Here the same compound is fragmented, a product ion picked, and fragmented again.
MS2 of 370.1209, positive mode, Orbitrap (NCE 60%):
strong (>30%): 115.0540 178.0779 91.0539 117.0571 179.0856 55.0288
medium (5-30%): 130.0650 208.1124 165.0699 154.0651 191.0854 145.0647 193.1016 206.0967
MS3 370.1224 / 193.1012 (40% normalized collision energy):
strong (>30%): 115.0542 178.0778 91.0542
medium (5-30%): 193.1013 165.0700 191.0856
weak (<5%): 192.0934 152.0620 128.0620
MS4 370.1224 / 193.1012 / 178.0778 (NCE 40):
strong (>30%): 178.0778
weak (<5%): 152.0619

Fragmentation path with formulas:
C19H20N3O3S+, minus C4H7N3O3S gives C15H13+, minus CH3 gives C14H10+
Which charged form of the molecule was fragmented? [M+H]+. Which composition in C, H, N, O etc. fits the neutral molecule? C19H19N3O3S. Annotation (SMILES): Cc1onc(N)c1S(=O)(=O)N1Cc2ccccc2C(c2ccccc2)C1.
